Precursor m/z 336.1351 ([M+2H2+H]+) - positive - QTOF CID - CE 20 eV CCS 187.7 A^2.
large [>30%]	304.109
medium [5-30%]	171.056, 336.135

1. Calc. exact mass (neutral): 331.0968
2. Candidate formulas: C16H14FN3O4 (-0.9 ppm), C9H20ClFN5O3P (-3.3 ppm), C9H11F6N7 (-4.5 ppm), C10H19ClFN3O6 (+5.7 ppm); 71 CHNOPSFCl formulas within 10 ppm
3. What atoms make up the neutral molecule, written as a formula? C16H14FN3O4
4. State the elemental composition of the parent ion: C16H19FN3O4+
5. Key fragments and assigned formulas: 304.109 C15H15FN3O3+
6. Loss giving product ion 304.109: CH4O
7. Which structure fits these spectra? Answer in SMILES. Cc1nnc(C2COCCN2C(=O)c2cc3cccc(F)c3o2)o1
